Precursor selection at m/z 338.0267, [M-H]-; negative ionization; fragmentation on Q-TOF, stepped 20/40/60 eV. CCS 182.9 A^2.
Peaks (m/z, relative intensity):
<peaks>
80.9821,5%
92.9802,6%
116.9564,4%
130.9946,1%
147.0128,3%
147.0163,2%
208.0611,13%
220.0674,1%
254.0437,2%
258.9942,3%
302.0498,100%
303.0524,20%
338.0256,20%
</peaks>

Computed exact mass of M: 339.0332. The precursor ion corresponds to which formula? C15H13ClNO4S-. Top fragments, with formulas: 302.0498 C15H12NO4S-; 208.0611 C10H10NO4-; 116.9564 C4H2ClS-; 92.9802 C5HS-; 80.9821 C4HS-. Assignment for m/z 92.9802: C5HS-. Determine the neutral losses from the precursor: ClH (hydrogen chloride) to 302.0498. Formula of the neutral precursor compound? C15H14ClNO4S. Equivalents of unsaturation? 9. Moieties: amide; methoxy; benzene ring; thiophene; aryl chloride. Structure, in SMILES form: O=C(NCc1ccc(Cl)s1)c1cc(OC)c2c(c1)OCCO2.
